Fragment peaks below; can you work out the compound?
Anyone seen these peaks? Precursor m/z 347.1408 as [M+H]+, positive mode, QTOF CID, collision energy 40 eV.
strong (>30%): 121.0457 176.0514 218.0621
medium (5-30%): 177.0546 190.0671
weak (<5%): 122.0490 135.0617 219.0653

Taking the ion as [M+H]+, the neutral mass is 347.1408 - 1.0073 = 346.1335 Da.
formula_candidates=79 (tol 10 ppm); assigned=C18H19FN2O4; error=+1.8 ppm; rdbe=10
Can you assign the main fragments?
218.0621 C12H9FNO2+, loss of C6H11NO2
190.0671 C11H9FNO+, loss of C7H11NO3
176.0514 C10H7FNO+, loss of C8H13NO3
Matched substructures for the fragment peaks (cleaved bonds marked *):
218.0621 *C(=O)CCc1ncc(-c2ccc(F)cc2)o1
190.0671 *CCc1ncc(-c2ccc(F)cc2)o1
176.0514 *Cc1ncc(-c2ccc(F)cc2)o1
With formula C18H19FN2O4, the structure that explains the spectrum is CC1(C(=O)O)CCN(C(=O)CCc2ncc(-c3ccc(F)cc3)o2)C1.
